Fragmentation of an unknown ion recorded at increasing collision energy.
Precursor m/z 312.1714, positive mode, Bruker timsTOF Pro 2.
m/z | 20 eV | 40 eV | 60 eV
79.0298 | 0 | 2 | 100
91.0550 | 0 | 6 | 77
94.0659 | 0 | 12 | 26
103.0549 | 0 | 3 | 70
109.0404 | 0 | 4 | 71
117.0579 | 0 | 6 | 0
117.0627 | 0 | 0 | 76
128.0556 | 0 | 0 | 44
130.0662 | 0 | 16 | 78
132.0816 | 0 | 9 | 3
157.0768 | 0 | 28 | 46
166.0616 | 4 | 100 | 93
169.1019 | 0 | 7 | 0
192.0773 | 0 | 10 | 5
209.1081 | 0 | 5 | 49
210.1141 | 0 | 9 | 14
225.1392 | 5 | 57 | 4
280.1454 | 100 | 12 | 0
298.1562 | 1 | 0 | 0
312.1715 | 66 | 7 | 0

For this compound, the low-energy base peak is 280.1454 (C17H18N3O+) and the high-energy base peak is 79.0298 (C4H3N2+).
1. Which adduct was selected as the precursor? [M+H]+
2. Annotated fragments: 280.1454 C17H18N3O+, 209.1081 C14H13N2+, 192.0773 C9H10N3O2+, 166.0616 C7H8N3O2+, 157.0768 C10H9N2+, 109.0404 C5H5N2O+, 103.0549 C8H7+, 94.0659 C6H8N+
3. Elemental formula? C18H21N3O2
4. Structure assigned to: methyl 5-(4-methyl-4-phenylpiperidin-1-yl)pyrazine-2-carboxylate
5. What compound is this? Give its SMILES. O(C)C(=O)c1cnc(N2CCC(C)(c3ccccc3)CC2)cn1
